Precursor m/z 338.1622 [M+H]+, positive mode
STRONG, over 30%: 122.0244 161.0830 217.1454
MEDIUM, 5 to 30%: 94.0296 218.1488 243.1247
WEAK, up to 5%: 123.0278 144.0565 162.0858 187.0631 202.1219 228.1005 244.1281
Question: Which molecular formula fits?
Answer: C18H19N5O2
Question: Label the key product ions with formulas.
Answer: 243.1247 C13H15N4O+, 217.1454 C12H17N4+, 161.0830 C8H9N4+, 122.0244 C6H4NO2+, 94.0296 C5H4NO+
Question: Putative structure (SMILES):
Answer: CC(C)(C)c1cc(NC(=O)c2ccc(O)nc2)n(-c2ccccn2)n1
Question: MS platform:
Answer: Bruker timsTOF Pro 2
Question: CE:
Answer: 40 eV
Question: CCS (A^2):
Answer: 186.4
